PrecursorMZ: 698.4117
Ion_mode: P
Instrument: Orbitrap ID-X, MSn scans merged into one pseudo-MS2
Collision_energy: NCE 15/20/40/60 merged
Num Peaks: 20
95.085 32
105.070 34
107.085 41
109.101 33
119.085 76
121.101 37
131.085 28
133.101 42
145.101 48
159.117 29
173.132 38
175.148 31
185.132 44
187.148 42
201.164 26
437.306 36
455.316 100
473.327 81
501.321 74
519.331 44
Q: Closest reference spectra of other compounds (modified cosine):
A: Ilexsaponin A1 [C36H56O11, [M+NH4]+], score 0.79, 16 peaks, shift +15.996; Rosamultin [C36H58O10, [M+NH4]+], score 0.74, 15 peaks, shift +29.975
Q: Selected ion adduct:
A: [M+NH4]+
Q: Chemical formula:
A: C36H56O12
Q: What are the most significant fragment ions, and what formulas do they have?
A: 501.321 C30H45O6+; 473.327 C29H45O5+; 455.316 C29H43O4+; 145.101 C11H13+; 119.085 C9H11+
Q: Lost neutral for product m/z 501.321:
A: C6H15NO6
Q: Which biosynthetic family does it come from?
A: Terpenoids > Triterpenoids
Q: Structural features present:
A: carboxylic acid, ester, alcohol, glycoside
Q: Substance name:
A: Bartogenic acid 28-O-b-D-glucopyranosyl
Q: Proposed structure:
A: CC1(C)CCC2(C(=O)OC3OC(CO)C(O)C(O)C3O)CCC3(C)C(=CCC4C5(C)CC(O)C(O)C(C)(C(=O)O)C5CCC43C)C2C1O
Q: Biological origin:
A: Quercus robur, Barringtonia acutangula
